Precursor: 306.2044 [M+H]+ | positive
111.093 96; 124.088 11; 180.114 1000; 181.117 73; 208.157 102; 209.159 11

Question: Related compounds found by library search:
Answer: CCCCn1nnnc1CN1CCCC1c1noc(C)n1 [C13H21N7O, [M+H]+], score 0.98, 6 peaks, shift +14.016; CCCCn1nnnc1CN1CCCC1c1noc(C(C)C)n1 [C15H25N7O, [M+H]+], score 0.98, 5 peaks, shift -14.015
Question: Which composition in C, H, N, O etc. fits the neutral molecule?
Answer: C14H23N7O
Question: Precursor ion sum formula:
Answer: C14H24N7O+
Question: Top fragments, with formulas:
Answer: 208.157 C10H18N5+, 180.114 C9H14N3O+, 111.093 C6H11N2+
Question: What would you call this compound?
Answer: 1-butyl-5-{[2-(5-ethyl-1,2,4-oxadiazol-3-yl)pyrrolidin-1-yl]methyl}-1H-1,2,3,4-tetrazole
Question: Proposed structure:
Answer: c1(CN2CCCC2c2noc(CC)n2)nnnn1CCCC
Question: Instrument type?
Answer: Bruker timsTOF Pro 2
Question: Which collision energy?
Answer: 20 eV
